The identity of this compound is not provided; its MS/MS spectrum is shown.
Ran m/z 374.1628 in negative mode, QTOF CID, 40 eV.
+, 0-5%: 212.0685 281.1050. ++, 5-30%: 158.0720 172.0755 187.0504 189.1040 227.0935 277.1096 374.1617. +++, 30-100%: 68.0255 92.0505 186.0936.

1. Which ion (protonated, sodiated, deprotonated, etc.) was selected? [M-H]-
2. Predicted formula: C21H21N5O2
3. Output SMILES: c1cc(C(=O)N2CCCC2C(=O)Nc2ccccc2)ccc1Cn1cncn1
